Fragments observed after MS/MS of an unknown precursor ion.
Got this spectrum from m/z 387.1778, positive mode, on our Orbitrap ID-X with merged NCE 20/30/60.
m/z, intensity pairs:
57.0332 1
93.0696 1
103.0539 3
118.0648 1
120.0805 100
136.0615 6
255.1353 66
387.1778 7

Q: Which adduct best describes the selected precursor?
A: [M+H]+
Q: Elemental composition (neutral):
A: C18H22N6O4
Q: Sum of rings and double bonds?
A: 11
Q: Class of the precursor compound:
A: Nucleosides, nucleotides, and analogues / Purine nucleosides
Q: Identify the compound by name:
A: APNEA
Q: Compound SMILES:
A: Nc1ccc(CCNc2ncnc3c2ncn3C2OC(CO)C(O)C2O)cc1
